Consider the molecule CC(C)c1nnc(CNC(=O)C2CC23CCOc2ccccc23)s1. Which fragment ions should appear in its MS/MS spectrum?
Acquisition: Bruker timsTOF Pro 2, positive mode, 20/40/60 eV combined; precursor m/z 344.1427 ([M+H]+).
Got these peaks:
strong (>30%): 187.0760 [C12H11O2+] 158.0751 [C6H12N3S+] 129.0496 [C5H9N2S+] 141.0693
medium (5-30%): 115.0548 [C9H7+] 144.0574 [C5H10N3S+] 169.0657 [C12H9O+] 344.1437 [C18H22N3O2S+] 131.0861 [C10H11+] 91.0549 [C7H7+] 131.0495 [C9H7O+]
weak (<5%): 143.0500 [C10H7O+] 168.0572 250.1015 [C12H16N3OS+] 326.1330 [C18H20N3OS+] 117.0697 [C9H9+]
